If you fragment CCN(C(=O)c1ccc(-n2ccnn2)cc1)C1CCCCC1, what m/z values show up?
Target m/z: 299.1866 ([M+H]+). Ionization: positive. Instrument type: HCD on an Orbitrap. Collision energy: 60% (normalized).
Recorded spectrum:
high, 30-100%: 144.0440 [C9H6NO+] / 116.0491 [C8H6N+] / 55.0540 [C4H7+]
mid, 5-30%: 91.0539 [C7H7+] / 44.0129 / 89.0382 [C7H5+] / 104.0253 / 118.0648 [C8H8N+] / 143.0600 / 95.0488 [C6H7O+] / 75.0226 [C6H3+] / 103.0413 / 217.1084 [C11H13N4O+] / 117.0569 [C8H7N+] / 149.0831 / 72.0441 [C3H6NO+]
